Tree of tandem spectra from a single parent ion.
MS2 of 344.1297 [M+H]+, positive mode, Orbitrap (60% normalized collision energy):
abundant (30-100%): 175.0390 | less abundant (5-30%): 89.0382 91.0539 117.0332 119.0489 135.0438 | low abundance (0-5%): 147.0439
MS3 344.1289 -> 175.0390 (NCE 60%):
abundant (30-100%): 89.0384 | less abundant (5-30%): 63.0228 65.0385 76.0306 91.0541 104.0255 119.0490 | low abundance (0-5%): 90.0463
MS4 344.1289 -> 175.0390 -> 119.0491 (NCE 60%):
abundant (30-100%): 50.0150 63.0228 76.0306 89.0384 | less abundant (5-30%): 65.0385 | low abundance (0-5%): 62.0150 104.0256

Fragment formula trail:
C19H19FNO4+ -(C9H12FNO)-> C10H7O3+ -(C2O2)-> C8H7O+
Question: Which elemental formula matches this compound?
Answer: C19H18FNO4
Question: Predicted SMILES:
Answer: COc1cccc2cc(C(=O)NCC(OC)c3cccc(F)c3)oc12
